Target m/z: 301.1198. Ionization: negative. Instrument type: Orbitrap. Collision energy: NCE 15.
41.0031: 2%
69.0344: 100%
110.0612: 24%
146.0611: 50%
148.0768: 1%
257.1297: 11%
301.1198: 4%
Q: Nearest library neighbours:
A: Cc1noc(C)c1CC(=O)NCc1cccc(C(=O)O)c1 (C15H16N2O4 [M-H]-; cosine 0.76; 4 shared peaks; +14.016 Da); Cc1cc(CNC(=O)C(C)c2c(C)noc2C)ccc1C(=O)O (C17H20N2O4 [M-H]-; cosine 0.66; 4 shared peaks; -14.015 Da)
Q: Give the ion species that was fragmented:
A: [M-H]-
Q: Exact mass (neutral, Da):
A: 302.1267
Q: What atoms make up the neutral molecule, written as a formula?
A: C16H18N2O4
Q: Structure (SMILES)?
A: Cc1noc(C)c1CN1CCOc2ccccc2C1C(=O)O
